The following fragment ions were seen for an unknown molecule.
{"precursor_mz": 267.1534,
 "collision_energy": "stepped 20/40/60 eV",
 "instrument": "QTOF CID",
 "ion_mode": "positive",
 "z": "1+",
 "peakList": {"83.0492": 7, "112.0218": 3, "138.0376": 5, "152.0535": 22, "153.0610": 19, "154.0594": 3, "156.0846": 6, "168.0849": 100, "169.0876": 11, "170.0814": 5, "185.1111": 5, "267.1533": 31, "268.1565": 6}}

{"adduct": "[M+H]+", "formula": "C14H22N2OS", "smiles": "CC1CC1C(=O)NCCc1nc(C(C)(C)C)cs1"}
